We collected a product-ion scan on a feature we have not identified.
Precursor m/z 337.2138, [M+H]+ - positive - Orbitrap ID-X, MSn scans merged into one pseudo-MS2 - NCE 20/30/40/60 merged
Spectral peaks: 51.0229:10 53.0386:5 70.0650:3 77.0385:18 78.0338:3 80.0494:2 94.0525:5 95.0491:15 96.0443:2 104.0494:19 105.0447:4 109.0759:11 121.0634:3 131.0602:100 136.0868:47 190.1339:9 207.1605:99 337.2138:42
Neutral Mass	336.2062
Precursor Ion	C19H25N6+
Fragments	207.1605 C11H19N4+, 136.0868 C7H10N3+, 131.0602 C8H7N2+
Diagnostic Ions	77.0385 = phenyl
Formula	C19H24N6
Rdbe	11
Groups	secondary amine, benzene ring, piperidine, imidazole, pyrimidine
Smiles	c1(N2CCC(NCc3ccc4nc[nH]c4c3)CC2)cc(CC)ncn1
